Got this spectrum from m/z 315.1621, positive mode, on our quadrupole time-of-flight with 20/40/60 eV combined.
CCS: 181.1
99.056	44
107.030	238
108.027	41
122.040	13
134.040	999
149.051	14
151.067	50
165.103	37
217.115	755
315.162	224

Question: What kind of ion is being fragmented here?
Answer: [M+H]+
Question: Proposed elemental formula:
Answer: C17H19FN4O
Question: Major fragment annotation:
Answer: 217.115 C13H14FN2+, 165.103 C9H13N2O+, 151.067 C8H8FN2+, 134.040 C8H5FN+, 107.030 C7H4F+, 99.056 C4H7N2O+
Question: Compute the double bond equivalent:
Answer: 10
Question: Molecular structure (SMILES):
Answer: Cn1cc(OC2CCCC2NCc2ccc(C#N)c(F)c2)cn1
